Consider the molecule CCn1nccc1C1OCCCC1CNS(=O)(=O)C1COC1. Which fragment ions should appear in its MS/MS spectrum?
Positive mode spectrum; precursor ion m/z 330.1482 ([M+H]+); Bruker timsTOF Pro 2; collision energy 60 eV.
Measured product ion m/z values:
80.0499 30 C5H6N+
81.0458 100 C4H5N2+
97.0655 47 C6H9O+
107.0611 48 C6H7N2+
108.0818 31
109.0766 53 C6H9N2+
121.0763 55 C7H9N2+
135.0924 66 C8H11N2+
Collision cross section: 170.6
